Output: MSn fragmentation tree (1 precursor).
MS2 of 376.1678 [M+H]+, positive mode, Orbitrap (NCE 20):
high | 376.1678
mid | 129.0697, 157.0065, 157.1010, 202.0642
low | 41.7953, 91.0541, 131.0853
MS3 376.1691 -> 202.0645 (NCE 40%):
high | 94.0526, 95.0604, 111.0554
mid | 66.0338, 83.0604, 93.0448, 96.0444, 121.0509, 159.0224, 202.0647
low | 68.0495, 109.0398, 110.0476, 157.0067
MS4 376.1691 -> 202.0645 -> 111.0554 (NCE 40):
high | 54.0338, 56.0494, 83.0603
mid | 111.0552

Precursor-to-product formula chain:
C19H26N3O3S+ -(C12H14O)-> C7H12N3O2S+
formula	C19H25N3O3S
smiles	C(Nc1ccc(S(=O)(=O)N(C)C)cn1)C1(c2ccccc2)CCOCC1
